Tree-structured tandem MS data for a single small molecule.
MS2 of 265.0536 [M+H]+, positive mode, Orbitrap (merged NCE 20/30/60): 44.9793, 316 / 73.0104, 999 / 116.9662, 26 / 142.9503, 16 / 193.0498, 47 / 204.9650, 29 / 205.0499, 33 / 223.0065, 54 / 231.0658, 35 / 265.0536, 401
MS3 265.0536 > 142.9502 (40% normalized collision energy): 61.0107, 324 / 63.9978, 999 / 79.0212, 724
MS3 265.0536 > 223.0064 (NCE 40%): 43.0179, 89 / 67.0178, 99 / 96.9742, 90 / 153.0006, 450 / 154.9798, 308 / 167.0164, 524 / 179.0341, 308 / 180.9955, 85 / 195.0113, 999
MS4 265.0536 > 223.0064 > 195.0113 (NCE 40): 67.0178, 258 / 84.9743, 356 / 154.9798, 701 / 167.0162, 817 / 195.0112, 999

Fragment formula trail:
C13H13O4S+ -(C3H6)-> C10H7O4S+ -(CO)-> C9H7O3S+
1. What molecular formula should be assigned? C13H12O4S
2. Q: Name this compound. HSP27 inhibitor J2
3. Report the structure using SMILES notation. Cc1cc(=O)c2c(O)cc(OCC3CS3)cc2o1
